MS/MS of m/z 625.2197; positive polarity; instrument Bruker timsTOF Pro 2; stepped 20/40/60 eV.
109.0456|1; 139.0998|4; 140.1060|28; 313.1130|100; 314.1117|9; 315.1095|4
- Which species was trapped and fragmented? [2M+H]+
- Best-fit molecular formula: C13H17FN4O2S
- Main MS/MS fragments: 313.1130 C13H18FN4O2S+
- Substructure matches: sulfonamide; benzene ring; aryl fluoride
- Give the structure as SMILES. Cc1cc(S(=O)(=O)Nc2nc(C(C)C)nn2C)ccc1F
